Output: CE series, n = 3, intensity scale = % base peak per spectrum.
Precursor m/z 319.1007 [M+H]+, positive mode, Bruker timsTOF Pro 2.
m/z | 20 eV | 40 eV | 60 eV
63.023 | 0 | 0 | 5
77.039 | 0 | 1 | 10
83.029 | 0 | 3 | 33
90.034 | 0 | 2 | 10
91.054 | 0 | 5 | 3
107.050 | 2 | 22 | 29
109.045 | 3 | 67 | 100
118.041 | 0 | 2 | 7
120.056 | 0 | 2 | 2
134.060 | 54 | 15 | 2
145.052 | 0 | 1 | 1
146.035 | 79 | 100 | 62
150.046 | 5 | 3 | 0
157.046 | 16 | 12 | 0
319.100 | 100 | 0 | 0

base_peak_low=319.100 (C15H13F2N4O2+); base_peak_high=109.045 (C7H6F+)
Label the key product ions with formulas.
157.046 C8H7F2O+, 146.035 C7H4N3O+, 134.060 C8H8NO+, 109.045 C7H6F+, 107.050 C7H7O+, 77.039 C6H5+
What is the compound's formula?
C15H12F2N4O2
Name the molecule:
N-{[2-(difluoromethoxy)phenyl]methyl}pyrazolo[1,5-b]pyridazine-3-carboxamide
In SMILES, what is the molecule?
O=C(NCc1ccccc1OC(F)F)c1cnn2ncccc12
